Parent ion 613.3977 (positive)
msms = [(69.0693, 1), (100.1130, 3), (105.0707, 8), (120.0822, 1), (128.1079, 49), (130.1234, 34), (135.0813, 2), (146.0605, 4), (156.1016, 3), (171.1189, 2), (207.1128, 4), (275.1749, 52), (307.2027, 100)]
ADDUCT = [2M+H]+
FORMULA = C17H26N2O3
FRAGMENTS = 307.2027 C17H27N2O3+, 275.1749 C16H23N2O2+, 130.1234 C7H16NO+, 128.1079 C7H14NO+, 105.0707 C8H9+
SMILES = C1CN(C(=O)NCc2cccc(COC)c2)CC(C)(CC)O1
INSTRUMENT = Bruker timsTOF Pro 2
COLLISION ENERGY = 20/40/60 eV combined
CCS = 244.1
